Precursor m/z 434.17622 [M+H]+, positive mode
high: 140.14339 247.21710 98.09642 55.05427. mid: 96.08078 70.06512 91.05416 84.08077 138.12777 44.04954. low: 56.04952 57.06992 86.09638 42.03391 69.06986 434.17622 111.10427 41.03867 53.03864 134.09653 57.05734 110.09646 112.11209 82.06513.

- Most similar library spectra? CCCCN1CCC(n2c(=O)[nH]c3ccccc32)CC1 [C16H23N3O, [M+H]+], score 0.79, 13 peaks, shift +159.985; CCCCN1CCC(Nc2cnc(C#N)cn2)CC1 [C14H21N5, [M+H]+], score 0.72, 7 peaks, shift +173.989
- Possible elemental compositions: C23H29Cl2N3O (+0.4 ppm), C22H29ClN3O2P (+0.8 ppm), C15H33Cl2N5O3S (+1.9 ppm); 78 CHNOPSFCl formulas within 5 ppm
- Candidate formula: C23H29Cl2N3O
- Compound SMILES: CCCCN1CCC(N(Cc2ccccc2)C(=O)Nc2ccc(Cl)c(Cl)c2)CC1
- What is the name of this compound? NAcM-OPT
- Which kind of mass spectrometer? Orbitrap ID-X, MSn scans merged into one pseudo-MS2
- Collision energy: merged NCE 20/30/40/60
